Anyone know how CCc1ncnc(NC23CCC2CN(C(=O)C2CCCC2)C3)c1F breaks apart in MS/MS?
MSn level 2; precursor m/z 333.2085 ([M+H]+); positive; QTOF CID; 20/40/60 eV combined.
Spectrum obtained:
dominant (> 30 %): 142.0781, 333.2096
intermediate (5–30 %): 69.0699, 94.0654, 96.0812, 127.0544, 220.1249, 237.1513
minor (≤ 5 %): 79.0543, 154.0779, 192.1387
Ion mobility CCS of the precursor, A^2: 185.1
